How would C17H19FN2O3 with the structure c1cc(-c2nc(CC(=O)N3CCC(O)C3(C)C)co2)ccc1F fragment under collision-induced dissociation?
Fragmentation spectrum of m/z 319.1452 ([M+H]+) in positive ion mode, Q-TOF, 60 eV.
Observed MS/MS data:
strong (>30%): 121.0453
medium (5-30%): 75.0238 95.0296 [C6H4F+] 101.0390 123.0244 148.0560 [C9H7FN+] 204.0476
weak (<5%): 81.0703 [C6H9+]
CCS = 177.4
